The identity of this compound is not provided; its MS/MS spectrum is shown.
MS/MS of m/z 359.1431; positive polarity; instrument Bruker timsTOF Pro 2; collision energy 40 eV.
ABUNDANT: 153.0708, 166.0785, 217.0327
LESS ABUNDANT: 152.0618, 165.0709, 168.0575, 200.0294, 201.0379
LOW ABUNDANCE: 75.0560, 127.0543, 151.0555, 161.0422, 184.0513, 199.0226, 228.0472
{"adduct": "[M+H]+", "formula": "C19H22N2O3S", "smiles": "NC(=O)CN(C1CCCC1)S(=O)(=O)c1ccccc1-c1ccccc1"}
